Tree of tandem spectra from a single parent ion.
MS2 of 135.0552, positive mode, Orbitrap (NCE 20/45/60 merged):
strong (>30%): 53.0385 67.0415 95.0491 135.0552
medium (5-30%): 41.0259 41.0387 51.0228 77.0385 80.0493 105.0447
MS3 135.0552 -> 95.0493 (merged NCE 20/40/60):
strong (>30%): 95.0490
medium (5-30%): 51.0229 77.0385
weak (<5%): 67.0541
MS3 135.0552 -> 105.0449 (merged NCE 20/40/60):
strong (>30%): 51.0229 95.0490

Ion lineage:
C7H7N2O+ -(CN2)-> C6H7O+
C7H7N2O+ -(CH2O)-> C6H5N2+
Precursor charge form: [M+H-H2O]+
Which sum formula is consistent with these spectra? C7H8N2O2
Give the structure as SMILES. O=C(O)c1n[nH]c2c1CCC2
